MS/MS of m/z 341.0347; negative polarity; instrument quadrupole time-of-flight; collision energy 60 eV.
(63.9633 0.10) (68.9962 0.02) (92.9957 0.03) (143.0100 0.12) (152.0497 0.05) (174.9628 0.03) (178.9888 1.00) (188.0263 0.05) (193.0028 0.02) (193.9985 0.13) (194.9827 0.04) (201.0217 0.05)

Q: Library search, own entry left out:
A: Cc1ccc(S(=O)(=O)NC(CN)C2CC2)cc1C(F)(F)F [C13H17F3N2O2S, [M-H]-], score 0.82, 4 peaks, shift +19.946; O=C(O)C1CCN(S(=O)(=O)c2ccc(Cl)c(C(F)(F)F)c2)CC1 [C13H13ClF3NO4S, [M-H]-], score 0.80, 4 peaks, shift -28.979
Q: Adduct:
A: [M-H]-
Q: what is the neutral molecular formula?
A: C12H14ClF3N2O2S
Q: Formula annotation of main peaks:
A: 178.9888 C7H3ClF3-, 63.9633 O2S-
Q: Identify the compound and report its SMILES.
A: O=S(=O)(NC1CCNCC1)c1ccc(Cl)cc1C(F)(F)F
Q: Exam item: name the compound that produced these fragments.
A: 4-chloro-N-(piperidin-4-yl)-2-(trifluoromethyl)benzene-1-sulfonamide
